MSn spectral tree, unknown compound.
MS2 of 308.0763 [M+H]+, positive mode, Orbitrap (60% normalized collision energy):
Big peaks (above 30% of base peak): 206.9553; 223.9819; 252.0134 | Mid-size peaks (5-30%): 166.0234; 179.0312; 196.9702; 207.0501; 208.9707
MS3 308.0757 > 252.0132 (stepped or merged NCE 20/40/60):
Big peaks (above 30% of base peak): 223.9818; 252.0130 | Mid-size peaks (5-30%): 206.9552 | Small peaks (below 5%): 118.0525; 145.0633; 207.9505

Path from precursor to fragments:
C14H19BrN3+ -(C4H8)-> C10H11BrN3+
{"formula": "C14H18BrN3", "smiles": "CCN(CCCC)c1ncnc2ccc(Br)cc12"}
